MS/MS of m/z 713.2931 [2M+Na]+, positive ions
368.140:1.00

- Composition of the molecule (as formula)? C18H23N3O2S
- Annotate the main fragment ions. 368.140 C18H23N3NaO2S+
- Index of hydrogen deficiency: 9
- Which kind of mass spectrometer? Bruker timsTOF Pro 2
- Which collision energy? 20 eV
- CCS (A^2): 261.8
